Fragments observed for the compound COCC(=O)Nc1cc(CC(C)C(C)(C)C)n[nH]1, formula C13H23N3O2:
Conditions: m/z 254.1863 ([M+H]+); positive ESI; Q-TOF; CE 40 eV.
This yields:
222.161 (31), 194.166 (100), 182.166 (25), 167.155 (16), 137.059 (33), 122.072 (26), 110.072 (69), 109.064 (33)
